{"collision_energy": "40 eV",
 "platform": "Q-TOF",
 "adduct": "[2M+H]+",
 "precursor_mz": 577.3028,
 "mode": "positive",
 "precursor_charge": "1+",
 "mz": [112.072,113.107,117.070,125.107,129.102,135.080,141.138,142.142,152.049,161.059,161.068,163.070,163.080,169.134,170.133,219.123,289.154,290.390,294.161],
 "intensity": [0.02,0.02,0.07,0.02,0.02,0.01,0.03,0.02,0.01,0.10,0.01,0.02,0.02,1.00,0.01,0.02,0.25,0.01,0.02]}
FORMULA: C16H20N2O3
PRECURSOR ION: C32H41N4O6+
FRAGMENTS: 289.154 C16H21N2O3+, 161.059 C10H9O2+, 117.070 C9H9+
RDBE: 8
SMILES: CC1C(=O)N(C)CCN1C(=O)c1ccccc1OC1CC1
